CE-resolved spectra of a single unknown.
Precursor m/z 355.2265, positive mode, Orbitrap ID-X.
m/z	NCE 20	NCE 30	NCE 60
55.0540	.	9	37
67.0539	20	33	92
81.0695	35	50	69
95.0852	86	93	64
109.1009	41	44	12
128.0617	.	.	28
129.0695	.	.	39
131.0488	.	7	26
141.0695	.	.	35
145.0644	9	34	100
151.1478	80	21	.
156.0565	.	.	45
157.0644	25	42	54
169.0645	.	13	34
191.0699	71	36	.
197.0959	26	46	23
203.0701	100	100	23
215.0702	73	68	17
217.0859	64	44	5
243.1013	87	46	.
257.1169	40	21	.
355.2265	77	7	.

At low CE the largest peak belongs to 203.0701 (C12H11O3+); by high CE, 145.0644 (C10H9O+) is largest.
1. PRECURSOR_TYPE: [M+H-2H2O]+
2. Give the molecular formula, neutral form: C23H34O5
3. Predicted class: Benzene and substituted derivatives / Phenoxyacetic acid derivatives
4. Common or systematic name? Treprostinil
5. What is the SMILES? c1(OCC(=O)O)cccc2c1CC1CC(O)C(CCC(O)CCCCC)C1C2
